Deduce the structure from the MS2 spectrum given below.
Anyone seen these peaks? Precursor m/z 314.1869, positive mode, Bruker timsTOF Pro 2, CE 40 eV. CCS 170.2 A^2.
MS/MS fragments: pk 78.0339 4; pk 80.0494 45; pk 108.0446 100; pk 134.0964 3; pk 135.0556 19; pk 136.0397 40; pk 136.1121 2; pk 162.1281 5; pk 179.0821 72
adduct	[M+H]+
formula	C18H23N3O2
groups	amide; aniline nitrogen; benzene ring; pyridine
smiles	Cc1ccccc1N(CC)CCNC(=O)Cn1ccccc1=O
name	N-{2-[ethyl(2-methylphenyl)amino]ethyl}-2-(2-oxo-1,2-dihydropyridin-1-yl)acetamide
